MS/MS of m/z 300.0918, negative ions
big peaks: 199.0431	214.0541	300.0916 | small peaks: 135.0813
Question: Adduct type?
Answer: [M-H]-
Question: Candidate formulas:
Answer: C13H19NO5S (+2.3 ppm), C14H21ClNO2P (-2.5 ppm), C10H18ClF2N3O3 (-4.6 ppm), C12H20N3O2PS (-7.7 ppm); 36 CHNOPSFCl formulas within 10 ppm
Question: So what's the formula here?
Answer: C13H19NO5S
Question: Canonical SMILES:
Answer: COc1cc(C)c(S(=O)(=O)NC(C)(C)C(=O)O)cc1C
Question: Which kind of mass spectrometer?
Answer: Bruker timsTOF Pro 2
Question: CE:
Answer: 20 eV
